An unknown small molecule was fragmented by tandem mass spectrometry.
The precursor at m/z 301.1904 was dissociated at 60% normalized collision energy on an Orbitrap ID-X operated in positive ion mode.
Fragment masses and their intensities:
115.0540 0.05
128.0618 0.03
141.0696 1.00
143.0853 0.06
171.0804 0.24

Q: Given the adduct [M+H]+, what is the neutral mass? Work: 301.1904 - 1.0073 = 300.1831 Da.
Within 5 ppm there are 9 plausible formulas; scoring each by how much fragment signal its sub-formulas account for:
C8H22F2N8O2 -0.8 ppm, 72%
C18H24N2O2 -2.2 ppm, 100%
C9H26FN6O2P -2.5 ppm, 94%
Selected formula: C18H24N2O2 (error -2.2 ppm, RDBE 8).
Annotated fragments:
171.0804 C12H11O+, loss of C6H14N2O
143.0853 C11H11+, loss of C7H14N2O2
141.0696 C11H9+, loss of C7H16N2O2
115.0540 C9H7+, loss of C9H18N2O2
For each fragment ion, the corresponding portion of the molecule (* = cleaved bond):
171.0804 *Cc1c(OC)ccc2ccccc12
143.0853 *Cc1c(*)ccc2ccccc12
141.0696 *Cc1c(*)ccc2ccccc12
Best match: C1COCCN1CCNCc1c(OC)ccc2ccccc12 [C18H24N2O2]
Closely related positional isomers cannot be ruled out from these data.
